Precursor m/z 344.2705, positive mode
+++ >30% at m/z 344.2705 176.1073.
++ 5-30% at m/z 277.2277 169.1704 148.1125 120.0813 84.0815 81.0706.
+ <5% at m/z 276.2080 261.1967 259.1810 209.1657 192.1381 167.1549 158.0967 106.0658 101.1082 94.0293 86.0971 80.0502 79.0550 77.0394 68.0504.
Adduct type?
[M+H]+
Formulas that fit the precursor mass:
C19H38NO2P (-2.3 ppm), C21H33N3O (+2.5 ppm), C14H30FN9 (+7.0 ppm), C18H37N3OS (-7.3 ppm); 8 CHNOPSFCl formulas within 10 ppm
Molecular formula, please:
C21H33N3O
Q: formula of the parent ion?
C21H34N3O+
Annotate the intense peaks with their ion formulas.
277.2277 C17H29N2O+, 176.1073 C11H14NO+, 169.1704 C10H21N2+, 148.1125 C10H14N+, 120.0813 C8H10N+, 84.0815 C5H10N+, 81.0706 C6H9+, 80.0502 C5H6N+
Which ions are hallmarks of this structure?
84.0815 = tetrahydropyridinium (piperidine type)
Candidate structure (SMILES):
O=C(C1CCC(n2cccc2)CC1)N1CCC(NC2CCCC2)CC1
Instrument:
Bruker timsTOF Pro 2
Energy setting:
20/40/60 eV combined
Collision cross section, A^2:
188.5
